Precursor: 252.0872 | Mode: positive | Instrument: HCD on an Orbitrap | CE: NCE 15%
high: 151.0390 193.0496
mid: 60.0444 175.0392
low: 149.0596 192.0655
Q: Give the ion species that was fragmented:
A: [M+H]+
Q: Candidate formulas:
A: C8H9F4N5 (+2.1 ppm), C12H13NO5 (+2.2 ppm), C10H15F2NO2S (+3.1 ppm); 6 CHNOPSFCl formulas within 5 ppm
Q: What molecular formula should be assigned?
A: C12H13NO5
Q: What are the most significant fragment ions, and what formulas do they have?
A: 193.0496 C10H9O4+, 151.0390 C8H7O3+, 60.0444 C2H6NO+
Q: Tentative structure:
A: CC(=O)NC(CC(=O)O)c1ccc2c(c1)OCO2
